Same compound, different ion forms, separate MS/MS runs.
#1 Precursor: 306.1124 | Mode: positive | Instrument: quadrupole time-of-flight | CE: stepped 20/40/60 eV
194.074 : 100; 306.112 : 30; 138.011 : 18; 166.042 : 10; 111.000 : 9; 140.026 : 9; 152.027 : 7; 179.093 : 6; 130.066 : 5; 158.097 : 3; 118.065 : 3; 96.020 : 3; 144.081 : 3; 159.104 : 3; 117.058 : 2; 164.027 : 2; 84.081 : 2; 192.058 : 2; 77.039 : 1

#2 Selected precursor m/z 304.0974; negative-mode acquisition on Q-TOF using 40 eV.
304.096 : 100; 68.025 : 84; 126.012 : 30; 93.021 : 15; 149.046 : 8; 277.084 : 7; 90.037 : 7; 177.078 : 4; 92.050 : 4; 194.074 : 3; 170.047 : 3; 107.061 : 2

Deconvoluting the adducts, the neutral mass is 305.1051 from 306.1124 as [M+H]+, 305.1047 from 304.0974 as [M-H]-.
Formula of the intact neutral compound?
C14H16ClN5O
Fragment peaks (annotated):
from the [M-H]- precursor, 277.084 C13H14ClN4O-, 149.046 C6H5N4O-, 126.012 C6H5ClN-, 93.021 C3HN4-, 68.025 C2H2N3-
Annotated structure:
O=C(NC1CCCN(c2ccccc2Cl)C1)c1c[nH]nn1
